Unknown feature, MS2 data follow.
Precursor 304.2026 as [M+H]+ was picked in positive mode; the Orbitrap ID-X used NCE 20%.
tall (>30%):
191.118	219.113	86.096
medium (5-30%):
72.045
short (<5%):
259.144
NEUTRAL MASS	303.1947
PRECURSOR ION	C17H26N3O2+
FRAGMENTS	259.144 C15H19N2O2+, 219.113 C12H15N2O2+, 191.118 C11H15N2O+, 86.096 C5H12N+, 72.045 C3H6NO+
FORMULA	C17H25N3O2
RDBE	7
GROUPS	amide, urea, benzene ring, piperidine
SMILES	CN(C)C(=O)NC(Cc1ccccc1)C(=O)N1CCCCC1
